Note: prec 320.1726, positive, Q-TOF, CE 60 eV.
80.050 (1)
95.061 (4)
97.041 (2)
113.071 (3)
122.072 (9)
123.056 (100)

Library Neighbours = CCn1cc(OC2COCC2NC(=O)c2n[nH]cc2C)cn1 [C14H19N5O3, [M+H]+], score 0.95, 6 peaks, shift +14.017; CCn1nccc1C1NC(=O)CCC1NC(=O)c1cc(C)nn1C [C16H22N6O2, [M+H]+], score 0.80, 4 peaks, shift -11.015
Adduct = [M+H]+
Candidate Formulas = C10H24F3N5OS (-0.1 ppm), C15H21N5O3 (+2.8 ppm), C11H25F3N3O2P (+5.2 ppm); 21 CHNOPSFCl formulas within 10 ppm
Formula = C15H21N5O3
Fragments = 123.056 C6H7N2O+; 122.072 C6H8N3+; 95.061 C5H7N2+
Smiles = CCn1cc(OC2COCC2NC(=O)c2n[nH]c(C)c2C)cn1
